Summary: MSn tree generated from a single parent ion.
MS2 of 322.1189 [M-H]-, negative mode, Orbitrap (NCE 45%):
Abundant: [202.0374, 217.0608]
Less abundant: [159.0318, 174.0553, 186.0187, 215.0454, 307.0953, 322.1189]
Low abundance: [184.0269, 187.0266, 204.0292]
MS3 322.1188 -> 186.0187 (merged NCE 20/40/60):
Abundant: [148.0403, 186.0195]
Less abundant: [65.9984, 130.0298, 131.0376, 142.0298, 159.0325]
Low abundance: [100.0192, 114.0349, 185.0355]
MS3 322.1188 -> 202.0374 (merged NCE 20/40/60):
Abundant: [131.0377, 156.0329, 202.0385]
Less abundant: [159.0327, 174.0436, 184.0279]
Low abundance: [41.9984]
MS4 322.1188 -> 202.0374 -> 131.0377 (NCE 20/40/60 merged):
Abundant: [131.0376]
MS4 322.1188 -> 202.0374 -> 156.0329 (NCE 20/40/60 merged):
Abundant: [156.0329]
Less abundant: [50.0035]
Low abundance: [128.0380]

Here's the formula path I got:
C18H16N3O3- -(C8H12N2)-> C10H4NO3-
C18H16N3O3- -(C8H10N)-> C10H6N2O3- -(C2HNO2)-> C8H5NO-
C18H16N3O3- -(C8H10N)-> C10H6N2O3- -(CH2O2)-> C9H4N2O-
Based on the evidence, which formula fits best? C18H17N3O3. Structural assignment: COc1ccc2c(=O)c(C(=O)NCCc3ccccn3)c[nH]c2c1.
